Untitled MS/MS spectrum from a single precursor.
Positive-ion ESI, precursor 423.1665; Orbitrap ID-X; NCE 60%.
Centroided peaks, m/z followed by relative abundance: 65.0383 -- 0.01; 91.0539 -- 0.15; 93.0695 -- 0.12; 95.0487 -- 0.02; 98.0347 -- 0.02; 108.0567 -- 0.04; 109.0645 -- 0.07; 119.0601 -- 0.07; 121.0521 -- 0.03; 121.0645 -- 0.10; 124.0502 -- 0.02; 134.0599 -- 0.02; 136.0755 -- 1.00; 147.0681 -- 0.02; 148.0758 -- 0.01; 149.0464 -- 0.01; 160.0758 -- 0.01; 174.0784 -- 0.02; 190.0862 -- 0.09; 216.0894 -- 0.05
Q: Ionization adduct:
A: [M+H]+
Q: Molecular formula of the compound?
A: C22H22N4O5
Q: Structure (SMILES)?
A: COc1ccc(N2CC(c3nnc(NC(=O)COc4ccc(C)cc4)o3)CC2=O)cc1
Q: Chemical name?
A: N-{5-[1-(4-methoxyphenyl)-5-oxopyrrolidin-3-yl]-1,3,4-oxadiazol-2-yl}-2-(4-methylphenoxy)acetamide
